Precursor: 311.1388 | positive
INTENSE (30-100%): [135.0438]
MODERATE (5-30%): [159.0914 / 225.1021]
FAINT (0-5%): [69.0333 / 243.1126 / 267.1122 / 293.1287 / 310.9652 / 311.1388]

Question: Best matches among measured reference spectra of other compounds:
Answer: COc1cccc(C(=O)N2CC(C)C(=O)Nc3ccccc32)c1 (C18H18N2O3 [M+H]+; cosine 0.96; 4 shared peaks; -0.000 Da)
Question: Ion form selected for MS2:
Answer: [M+H]+
Question: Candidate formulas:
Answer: C18H18N2O3 (-0.7 ppm), C10H22N4O5S (+1.4 ppm), C11H24ClN4O2P (-3.3 ppm), C13H18F4N2O2 (+3.5 ppm), C12H24Cl2N4O (-3.8 ppm); 21 CHNOPSFCl formulas within 5 ppm
Question: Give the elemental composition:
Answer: C18H18N2O3
Question: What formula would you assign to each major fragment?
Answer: 243.1126 C14H15N2O2+; 225.1021 C14H13N2O+; 159.0914 C10H11N2+; 135.0438 C8H7O2+
Question: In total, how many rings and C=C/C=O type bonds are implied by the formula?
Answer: 11
Question: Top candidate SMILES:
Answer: c1(C(=O)N2c3ccccc3NC(=O)CC2C)cccc(OC)c1
Question: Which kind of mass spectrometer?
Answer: Orbitrap ID-X
Question: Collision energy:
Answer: NCE 20%
